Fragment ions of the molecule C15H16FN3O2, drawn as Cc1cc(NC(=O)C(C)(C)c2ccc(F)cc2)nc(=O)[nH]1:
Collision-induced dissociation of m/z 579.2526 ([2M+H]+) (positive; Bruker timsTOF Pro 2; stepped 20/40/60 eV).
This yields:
mz,Relative intensity (%)
109.043,3
126.066,14
137.077,51
290.130,100
